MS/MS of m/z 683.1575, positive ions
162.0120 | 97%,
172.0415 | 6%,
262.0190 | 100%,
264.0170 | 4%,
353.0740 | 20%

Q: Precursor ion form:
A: [2M+Na]+
Q: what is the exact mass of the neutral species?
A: 330.0838
Q: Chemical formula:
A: C17H15FN2O2S
Q: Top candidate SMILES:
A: Cc1ccc(-c2noc(CS(=O)Cc3ccccc3)n2)cc1F
Q: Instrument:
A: Bruker timsTOF Pro 2
Q: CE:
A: 60 eV
Q: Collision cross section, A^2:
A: 245.5
